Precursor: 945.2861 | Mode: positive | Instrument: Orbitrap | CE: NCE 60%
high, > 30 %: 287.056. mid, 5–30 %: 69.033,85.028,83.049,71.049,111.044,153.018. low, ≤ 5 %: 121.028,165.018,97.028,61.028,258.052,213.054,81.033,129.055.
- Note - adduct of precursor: [M+H]+
- Which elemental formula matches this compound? C41H52O25
- Structural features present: ester; phenol; alcohol; glycoside; benzene ring
- Any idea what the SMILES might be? CC(=O)OC1C(C)OC(OC2C(Oc3c(-c4ccc(O)cc4)oc4cc(OC5OC(CO)C(O)C(O)C5O)cc(O)c4c3=O)OC(COC3OC(C)C(O)C(O)C3O)C(O)C2O)C(O)C1O
